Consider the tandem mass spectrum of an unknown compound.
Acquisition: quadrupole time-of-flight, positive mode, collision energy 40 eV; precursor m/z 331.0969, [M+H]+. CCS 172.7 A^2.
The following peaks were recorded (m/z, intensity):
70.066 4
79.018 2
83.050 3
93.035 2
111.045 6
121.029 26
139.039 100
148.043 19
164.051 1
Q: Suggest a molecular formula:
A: C13H18N2O6S
Q: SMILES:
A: Cc1oc(CNC(=O)C2CCCN2S(C)(=O)=O)cc1C(=O)O
